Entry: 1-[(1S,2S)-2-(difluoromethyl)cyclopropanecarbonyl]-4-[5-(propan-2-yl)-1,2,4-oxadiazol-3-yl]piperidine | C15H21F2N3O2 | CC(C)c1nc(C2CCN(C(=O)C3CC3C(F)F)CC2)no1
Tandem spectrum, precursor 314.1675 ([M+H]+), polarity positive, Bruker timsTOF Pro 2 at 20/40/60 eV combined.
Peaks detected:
(91.0353 31)
(109.0768 32)
(119.0303 26)
(126.1028 100)
(196.1447 68)
(244.1260 86)
(294.1608 17)
(314.1676 49)
CCS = 173.3
